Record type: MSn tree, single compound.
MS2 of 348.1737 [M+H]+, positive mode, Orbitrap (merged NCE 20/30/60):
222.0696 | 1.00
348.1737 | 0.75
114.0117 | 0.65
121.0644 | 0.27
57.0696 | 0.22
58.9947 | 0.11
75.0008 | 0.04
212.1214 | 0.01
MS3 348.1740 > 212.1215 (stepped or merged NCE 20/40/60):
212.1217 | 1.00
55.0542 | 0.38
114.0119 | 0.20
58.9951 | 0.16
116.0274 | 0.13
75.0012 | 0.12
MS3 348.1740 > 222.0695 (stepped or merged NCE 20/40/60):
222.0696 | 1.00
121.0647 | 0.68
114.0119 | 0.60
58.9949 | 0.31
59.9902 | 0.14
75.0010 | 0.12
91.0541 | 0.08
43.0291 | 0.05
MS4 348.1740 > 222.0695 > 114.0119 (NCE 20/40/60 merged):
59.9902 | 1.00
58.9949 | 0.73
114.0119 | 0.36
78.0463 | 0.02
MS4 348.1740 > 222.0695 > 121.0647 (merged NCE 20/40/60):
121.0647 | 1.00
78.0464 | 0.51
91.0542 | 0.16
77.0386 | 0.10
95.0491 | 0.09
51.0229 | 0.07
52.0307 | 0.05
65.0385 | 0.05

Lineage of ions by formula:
C18H26N3O2S+ -(C8H8O2)-> C10H18N3S+
C18H26N3O2S+ -(C8H14O)-> C10H12N3OS+ -(C7H8O)-> C3H4N3S+
C18H26N3O2S+ -(C8H14O)-> C10H12N3OS+ -(C2H3N3S)-> C8H9O+
{"formula": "C18H25N3O2S", "smiles": "C(CC)CC(CC)C(=O)Nc1nnc(Cc2ccc(OC)cc2)s1", "name": "2-ethyl-N-[5-(4-methoxybenzyl)-1,3,4-thiadiazol-2-yl]hexanamide"}
